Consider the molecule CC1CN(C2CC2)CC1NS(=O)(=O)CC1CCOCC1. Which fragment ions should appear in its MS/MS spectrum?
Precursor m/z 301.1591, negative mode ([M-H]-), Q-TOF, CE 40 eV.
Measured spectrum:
+++ (30-100%): 273.129 163.044 63.963 | ++ (5-30%): 301.159 218.088 203.084 178.053 175.056 175.051 172.041 111.092 91.993 64.972 | + (0-5%): 215.088 135.038 119.004
CCS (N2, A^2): 176.0
